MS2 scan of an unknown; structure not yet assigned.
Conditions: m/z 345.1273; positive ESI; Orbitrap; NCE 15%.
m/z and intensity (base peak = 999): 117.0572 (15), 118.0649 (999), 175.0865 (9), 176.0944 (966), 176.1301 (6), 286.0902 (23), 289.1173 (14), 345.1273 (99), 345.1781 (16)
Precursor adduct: [M+H]+. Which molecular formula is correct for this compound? C18H20N2O3S. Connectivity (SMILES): CNC(=O)C1Cc2ccccc2N1S(=O)(=O)c1ccc(C)cc1C.
